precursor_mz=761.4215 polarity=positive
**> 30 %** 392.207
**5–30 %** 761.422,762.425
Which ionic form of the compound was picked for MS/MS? [2M+Na]+. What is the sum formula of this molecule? C20H27N5O2. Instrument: Bruker timsTOF Pro 2. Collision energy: 20 eV. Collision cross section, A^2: 272.1.
